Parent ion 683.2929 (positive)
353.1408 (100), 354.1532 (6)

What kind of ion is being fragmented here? [2M+Na]+
Monoisotopic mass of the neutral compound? 330.1514
Which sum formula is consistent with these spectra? C17H22N4OS
Instrument: Bruker timsTOF Pro 2
Energy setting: 40 eV
Collision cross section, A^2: 253.7
